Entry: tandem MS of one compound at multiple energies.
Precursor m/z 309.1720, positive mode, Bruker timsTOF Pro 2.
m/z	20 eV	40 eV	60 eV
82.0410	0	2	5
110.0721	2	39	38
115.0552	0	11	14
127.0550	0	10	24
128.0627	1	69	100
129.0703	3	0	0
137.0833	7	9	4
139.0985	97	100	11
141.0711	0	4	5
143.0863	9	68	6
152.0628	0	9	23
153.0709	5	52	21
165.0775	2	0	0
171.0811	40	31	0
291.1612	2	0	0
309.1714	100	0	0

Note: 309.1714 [C18H21N4O+] is the top peak at low CE, replaced by 128.0627 [C10H8+] once the energy is high.
{"adduct": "[M+H]+", "formula": "C18H20N4O", "name": "3-[1-({2',3'-dihydrospiro[cyclopropane-1,1'-inden]-3-yl}carbonyl)pyrrolidin-3-yl]-4H-1,2,4-triazole", "smiles": "O=C(C1CC12CCc1ccccc12)N1CCC(c2nnc[nH]2)C1"}
